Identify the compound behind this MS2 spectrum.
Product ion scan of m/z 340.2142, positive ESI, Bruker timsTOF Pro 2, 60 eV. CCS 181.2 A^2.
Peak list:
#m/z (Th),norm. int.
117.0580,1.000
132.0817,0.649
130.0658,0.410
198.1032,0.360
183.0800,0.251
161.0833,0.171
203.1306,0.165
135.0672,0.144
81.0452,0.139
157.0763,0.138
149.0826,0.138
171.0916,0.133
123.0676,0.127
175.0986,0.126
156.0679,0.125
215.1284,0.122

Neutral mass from [M+H]+: 340.2142 - 1.0073 = 339.2069 Da.
Mass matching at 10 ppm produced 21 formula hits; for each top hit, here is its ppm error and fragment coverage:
C16H26FN5O2 -0.4 ppm, 76%
C17H30N3O2P -1.9 ppm, 76%
C19H25N5O +3.0 ppm, 100%
Assigned: C19H25N5O; ppm error +3.0; rings + double bonds 10.
Taking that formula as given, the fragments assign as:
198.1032 C12H12N3+, loss of C7H14N2O
161.0833 C8H9N4+, loss of C11H17NO
132.0817 C9H10N+, loss of C10H16N4O
130.0658 C9H8N+, loss of C10H18N4O
117.0580 C8H7N+, loss of C11H19N4O
The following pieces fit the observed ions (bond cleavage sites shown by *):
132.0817 *CCNc1ccccc1C*
130.0658 *CCNc1ccccc1C*
Taken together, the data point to {1-[6-(2,3,4,5-tetrahydro-1H-1,4-benzodiazepin-4-yl)pyrimidin-4-yl]piperidin-2-yl}methanol (C19H25N5O; OCC1CCCCN1c1cc(N2CCNc3ccccc3C2)ncn1).
Record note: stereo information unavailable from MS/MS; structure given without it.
